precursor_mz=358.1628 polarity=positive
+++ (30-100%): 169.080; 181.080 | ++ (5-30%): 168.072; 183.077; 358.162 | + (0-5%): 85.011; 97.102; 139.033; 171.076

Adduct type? [M+H]+. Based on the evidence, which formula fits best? C16H27N3O2S2. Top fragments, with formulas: 181.080 C9H13N2S+, 169.080 C8H13N2S+, 168.072 C8H12N2S+. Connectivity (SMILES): O=S(=O)(CC1CCCCC1)NCCc1csc(N2CCCC2)n1. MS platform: Bruker timsTOF Pro 2. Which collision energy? 40 eV. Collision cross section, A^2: 186.0.
